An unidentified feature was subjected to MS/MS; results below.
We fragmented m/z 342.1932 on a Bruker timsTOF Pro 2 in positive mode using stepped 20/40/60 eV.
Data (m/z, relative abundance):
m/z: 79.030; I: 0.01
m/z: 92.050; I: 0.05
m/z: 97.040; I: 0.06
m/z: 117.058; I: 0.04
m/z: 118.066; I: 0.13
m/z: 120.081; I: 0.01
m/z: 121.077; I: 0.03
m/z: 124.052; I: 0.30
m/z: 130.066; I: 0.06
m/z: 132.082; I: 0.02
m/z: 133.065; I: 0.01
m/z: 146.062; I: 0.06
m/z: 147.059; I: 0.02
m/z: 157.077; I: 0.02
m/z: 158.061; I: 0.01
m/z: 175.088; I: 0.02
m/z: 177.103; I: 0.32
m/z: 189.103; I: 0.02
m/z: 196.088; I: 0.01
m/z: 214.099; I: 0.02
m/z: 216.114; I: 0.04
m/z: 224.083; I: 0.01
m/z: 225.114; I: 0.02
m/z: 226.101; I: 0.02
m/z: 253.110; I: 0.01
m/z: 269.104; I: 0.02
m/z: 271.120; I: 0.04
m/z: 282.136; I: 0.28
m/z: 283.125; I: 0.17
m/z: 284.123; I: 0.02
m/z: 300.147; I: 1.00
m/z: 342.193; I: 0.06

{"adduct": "[M+H]+", "formula": "C18H23N5O2", "rdbe": "10", "groups": "lactam, aniline nitrogen, pyridine", "smiles": "CC(C)Oc1nccnc1NCC1CC(=O)N(C)C1c1cccnc1", "name": "(4S,5R)-1-methyl-4-({[3-(propan-2-yloxy)pyrazin-2-yl]amino}methyl)-5-(pyridin-3-yl)pyrrolidin-2-one"}
